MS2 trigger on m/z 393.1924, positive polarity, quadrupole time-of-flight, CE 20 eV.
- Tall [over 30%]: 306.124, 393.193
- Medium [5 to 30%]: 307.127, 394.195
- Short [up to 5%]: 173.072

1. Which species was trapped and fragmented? [M+H]+
2. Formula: C22H24N4O3
3. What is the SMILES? Cc1c(NCc2cc(=O)n3cccc(C)c3n2)cccc1C(=O)N1CCOCC1
